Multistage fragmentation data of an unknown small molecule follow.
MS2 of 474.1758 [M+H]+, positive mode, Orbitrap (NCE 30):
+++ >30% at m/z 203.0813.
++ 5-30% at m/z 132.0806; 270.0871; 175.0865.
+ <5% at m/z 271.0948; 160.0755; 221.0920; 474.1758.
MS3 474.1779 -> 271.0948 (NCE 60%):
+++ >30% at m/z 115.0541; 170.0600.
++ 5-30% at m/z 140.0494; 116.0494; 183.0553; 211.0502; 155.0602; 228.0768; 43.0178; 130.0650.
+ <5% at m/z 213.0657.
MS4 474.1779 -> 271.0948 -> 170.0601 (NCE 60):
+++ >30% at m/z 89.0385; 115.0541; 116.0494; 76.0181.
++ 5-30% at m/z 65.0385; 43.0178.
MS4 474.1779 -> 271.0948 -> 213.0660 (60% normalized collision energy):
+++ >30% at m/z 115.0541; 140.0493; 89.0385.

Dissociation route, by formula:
C25H24N5O5+ -(C11H11N2O2)-> C14H13N3O3+ -(C3H5N2O2)-> C11H8NO+
C25H24N5O5+ -(C11H11N2O2)-> C14H13N3O3+ -(C2H4NO)-> C12H9N2O2+
1. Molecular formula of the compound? C25H23N5O5
2. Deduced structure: Cc1cc(-c2cc(C(=O)NCc3cccc(C4(C)NC(=O)NC4=O)c3)c3c(C)noc3n2)c(C)o1
